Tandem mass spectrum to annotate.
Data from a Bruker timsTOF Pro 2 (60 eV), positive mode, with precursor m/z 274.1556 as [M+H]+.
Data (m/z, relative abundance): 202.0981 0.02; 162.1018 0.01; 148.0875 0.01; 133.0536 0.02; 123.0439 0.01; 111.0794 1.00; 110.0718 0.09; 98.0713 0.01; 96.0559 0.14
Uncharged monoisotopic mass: 273.1477
Peak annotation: 111.0794 C7H11O+, 110.0718 C5H8N3+, 96.0559 C4H6N3+
State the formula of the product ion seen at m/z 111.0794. C7H11O+
Assigned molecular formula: C15H19N3O2
What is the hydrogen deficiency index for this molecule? 8
Groups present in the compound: benzene ring
Structure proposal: Cc1nnc(COc2ccc(OCC3CC3)cc2)n1C
